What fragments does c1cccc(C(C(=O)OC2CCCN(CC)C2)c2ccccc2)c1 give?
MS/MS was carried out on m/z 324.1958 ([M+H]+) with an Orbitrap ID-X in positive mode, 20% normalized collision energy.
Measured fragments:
112.1122:100[C7H14N+] 324.1967:62[C21H26NO2+] 167.0860:20[C13H11+] 130.1228:7[C7H16NO+]
